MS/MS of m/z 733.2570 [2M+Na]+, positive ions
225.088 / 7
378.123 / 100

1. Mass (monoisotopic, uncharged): 355.1332
2. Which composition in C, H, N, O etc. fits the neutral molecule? C19H18FN3O3
3. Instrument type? Bruker timsTOF Pro 2
4. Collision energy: 20/40/60 eV combined
5. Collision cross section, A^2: 269.4
